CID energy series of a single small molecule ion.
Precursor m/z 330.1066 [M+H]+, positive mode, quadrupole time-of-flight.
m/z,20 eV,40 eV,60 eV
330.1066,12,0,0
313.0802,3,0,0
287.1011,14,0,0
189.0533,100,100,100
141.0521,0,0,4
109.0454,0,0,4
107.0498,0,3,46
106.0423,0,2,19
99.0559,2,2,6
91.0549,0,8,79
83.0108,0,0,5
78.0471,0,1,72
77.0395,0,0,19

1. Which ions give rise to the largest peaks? 189.0533 C9H8F3O+
2. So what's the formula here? C14H14F3N3O3
3. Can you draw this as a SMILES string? Cc1cc(NC(=O)NCc2cccc(OCC(F)(F)F)c2)no1
4. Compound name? 3-(5-methyl-1,2-oxazol-3-yl)-1-{[3-(2,2,2-trifluoroethoxy)phenyl]methyl}urea
